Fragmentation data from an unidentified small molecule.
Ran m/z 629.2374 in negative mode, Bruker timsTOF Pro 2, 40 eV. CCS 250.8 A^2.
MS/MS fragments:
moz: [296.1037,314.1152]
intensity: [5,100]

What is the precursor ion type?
[2M-H]-
Monoisotopic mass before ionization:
315.1219
Assign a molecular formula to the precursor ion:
C32H33N6O8-
Give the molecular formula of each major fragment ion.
314.1152 C16H16N3O4-; 296.1037 C16H14N3O3-
Which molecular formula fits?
C16H17N3O4
What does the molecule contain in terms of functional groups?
carboxylic acid, amide, phenol, benzene ring, pyrazole
Can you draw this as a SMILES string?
O=C(NC1CCC(C(=O)O)C1)c1cc(-c2ccccc2O)[nH]n1
